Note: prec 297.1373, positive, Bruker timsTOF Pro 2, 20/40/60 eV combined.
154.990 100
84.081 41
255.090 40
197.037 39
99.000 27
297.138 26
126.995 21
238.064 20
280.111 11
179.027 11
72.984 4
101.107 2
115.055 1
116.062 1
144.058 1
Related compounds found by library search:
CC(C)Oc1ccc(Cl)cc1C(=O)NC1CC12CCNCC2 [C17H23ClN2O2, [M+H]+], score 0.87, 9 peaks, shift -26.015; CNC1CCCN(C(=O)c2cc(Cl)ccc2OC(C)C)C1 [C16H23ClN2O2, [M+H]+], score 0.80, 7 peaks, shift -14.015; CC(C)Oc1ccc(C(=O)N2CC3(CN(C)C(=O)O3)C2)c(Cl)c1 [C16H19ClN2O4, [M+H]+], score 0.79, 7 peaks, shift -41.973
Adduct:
[M+H]+
Composition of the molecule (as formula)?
C15H21ClN2O2
Neutral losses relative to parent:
C3H6 (propene) to 255.090
Q: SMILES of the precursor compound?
CC(C)Oc1ccc(Cl)cc1C(=O)N1CCCC(N)C1
